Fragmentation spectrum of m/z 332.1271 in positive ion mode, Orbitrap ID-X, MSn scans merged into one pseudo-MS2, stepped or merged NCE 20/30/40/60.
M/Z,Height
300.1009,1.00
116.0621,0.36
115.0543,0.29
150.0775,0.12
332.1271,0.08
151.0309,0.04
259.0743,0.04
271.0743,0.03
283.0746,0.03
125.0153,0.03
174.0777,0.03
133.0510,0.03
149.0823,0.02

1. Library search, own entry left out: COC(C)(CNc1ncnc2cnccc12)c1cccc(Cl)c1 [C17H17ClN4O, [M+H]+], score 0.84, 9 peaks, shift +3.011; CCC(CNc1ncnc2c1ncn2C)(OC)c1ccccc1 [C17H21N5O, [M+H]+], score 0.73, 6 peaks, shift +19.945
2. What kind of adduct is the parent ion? [M+H]+
3. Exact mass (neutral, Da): 331.1200
4. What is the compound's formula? C16H18ClN5O
5. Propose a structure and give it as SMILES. COC(C)(CNc1ncnc2c1cnn2C)c1cccc(Cl)c1
